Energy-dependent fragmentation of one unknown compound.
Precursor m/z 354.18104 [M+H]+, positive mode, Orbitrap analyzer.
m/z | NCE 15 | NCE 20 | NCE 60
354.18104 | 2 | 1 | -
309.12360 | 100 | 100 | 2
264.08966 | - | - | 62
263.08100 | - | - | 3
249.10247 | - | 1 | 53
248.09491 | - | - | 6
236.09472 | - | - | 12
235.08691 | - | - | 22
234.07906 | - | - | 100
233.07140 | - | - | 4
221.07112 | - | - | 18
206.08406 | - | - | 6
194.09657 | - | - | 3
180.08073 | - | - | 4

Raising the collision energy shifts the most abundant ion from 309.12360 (C18H17N2O3+) to 234.07906 (C15H10N2O+).
fragments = 309.12360 C18H17N2O3+, 264.08966 C16H12N2O2+, 249.10247 C16H13N2O+, 236.09472 C15H12N2O+, 235.08691 C15H11N2O+, 234.07906 C15H10N2O+
formula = C20H23N3O3
smiles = COc1cc(-c2cn(C)c(=O)c3cnccc23)cc(OC)c1CN(C)C
